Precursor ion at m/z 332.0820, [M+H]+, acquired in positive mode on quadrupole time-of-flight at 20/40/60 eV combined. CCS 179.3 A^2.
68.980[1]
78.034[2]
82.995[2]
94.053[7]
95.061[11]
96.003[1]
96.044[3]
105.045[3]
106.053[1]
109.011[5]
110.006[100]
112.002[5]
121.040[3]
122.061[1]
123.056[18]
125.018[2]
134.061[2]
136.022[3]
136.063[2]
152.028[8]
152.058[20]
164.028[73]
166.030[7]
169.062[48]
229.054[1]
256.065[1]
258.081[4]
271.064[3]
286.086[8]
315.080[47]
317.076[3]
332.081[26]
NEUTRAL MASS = 331.0739
FORMULA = C14H13N5O3S
GROUPS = methoxy; aniline nitrogen; nitro; benzene ring; thiophene
SMILES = c1(-c2n[nH]c(CNc3ccc([N+](=O)[O-])c(OC)c3)n2)cccs1
